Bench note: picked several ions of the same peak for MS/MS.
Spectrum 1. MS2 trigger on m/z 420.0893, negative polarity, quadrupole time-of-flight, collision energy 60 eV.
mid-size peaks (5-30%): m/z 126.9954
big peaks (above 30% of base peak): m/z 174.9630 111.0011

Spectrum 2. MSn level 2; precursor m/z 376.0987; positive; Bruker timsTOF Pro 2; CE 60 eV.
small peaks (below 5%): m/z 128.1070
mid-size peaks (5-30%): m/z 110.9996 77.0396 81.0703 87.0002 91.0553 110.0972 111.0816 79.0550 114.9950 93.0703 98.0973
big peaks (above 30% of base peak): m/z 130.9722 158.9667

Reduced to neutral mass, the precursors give 375.0911 from 420.0893 as [M+HCOO]-, 375.0914 from 376.0987 as [M+H]+.
1. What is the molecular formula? C16H22ClNO5S
2. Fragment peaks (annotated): from the [M+H]+ precursor, 158.9667 C6H4ClOS+; 130.9722 C5H4ClS+; 110.9996 C6H4Cl+; 81.0703 C6H9+; 77.0396 C6H5+
3. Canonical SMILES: O=C(CCS(=O)(=O)c1cccc(Cl)c1)NCC1(CO)CCOCC1
